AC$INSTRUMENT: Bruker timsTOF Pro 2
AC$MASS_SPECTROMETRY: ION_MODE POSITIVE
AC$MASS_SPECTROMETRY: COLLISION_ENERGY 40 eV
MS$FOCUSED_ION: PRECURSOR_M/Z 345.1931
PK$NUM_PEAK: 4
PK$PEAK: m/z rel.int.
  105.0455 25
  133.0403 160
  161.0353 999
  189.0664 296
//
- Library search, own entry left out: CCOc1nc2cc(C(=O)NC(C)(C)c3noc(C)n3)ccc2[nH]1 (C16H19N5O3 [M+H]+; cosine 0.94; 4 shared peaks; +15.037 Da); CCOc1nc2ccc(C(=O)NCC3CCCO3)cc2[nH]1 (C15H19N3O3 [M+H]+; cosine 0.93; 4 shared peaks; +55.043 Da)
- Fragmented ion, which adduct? [M+H]+
- Formula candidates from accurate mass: C12H30Cl2N6O (0.0 ppm), C18H24N4O3 (+2.9 ppm), C10H28N6O5S (+4.7 ppm), C13H30FN2O5P (-5.3 ppm); 42 CHNOPSFCl formulas within 10 ppm
- MolecularFormula: C18H24N4O3
- Structure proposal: CCOc1nc2cc(C(=O)NC3C(=O)NCC3(CC)CC)ccc2[nH]1
